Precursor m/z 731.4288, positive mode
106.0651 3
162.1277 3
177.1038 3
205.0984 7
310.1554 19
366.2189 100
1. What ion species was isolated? [2M+H]+
2. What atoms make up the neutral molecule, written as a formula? C22H27N3O2
3. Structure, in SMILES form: CCC(C)c1ccccc1N1CC(C(=O)NCc2ccc(C)nc2)CC1=O
4. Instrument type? Bruker timsTOF Pro 2
5. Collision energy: stepped 20/40/60 eV
6. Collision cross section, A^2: 260.3
